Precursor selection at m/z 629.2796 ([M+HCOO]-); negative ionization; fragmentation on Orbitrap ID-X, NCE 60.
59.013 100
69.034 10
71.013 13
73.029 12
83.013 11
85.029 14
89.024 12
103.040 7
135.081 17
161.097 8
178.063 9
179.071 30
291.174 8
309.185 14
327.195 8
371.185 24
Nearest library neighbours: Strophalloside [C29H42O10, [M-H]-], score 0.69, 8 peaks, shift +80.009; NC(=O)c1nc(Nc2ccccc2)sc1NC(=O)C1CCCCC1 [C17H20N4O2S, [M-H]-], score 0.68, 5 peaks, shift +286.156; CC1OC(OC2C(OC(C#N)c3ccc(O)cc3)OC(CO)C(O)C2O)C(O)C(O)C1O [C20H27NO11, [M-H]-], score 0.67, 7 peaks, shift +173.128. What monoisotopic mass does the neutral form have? 584.2833. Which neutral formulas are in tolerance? C27H37FN10O2S (+1.4 ppm), C17H45ClN10O8S (-2.9 ppm), C29H44O12 (-3.2 ppm), C30H36N10OS (+3.4 ppm); 221 CHNOPSFCl formulas within 5 ppm. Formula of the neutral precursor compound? C29H44O12. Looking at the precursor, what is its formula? C30H45O14-. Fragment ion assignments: 371.185 C22H27O5-, 179.071 C10H11O3-, 135.081 C9H11O-, 89.024 C3H5O3-, 85.029 C4H5O2-, 73.029 C3H5O2-, 71.013 C3H3O2-, 59.013 C2H3O2-. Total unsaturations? 8. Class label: Lipids and lipid-like molecules > Steroids and steroid derivatives > Steroid lactones. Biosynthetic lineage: Terpenoids > Steroids. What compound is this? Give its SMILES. C1(OC2OC(C)C(O)C(O)C2O)CC(O)C2(CO)C3C(O)CC4(C)C(C5=CC(=O)OC5)CCC4(O)C3CCC2(O)C1. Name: ouabain. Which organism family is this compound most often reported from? Apocynaceae.
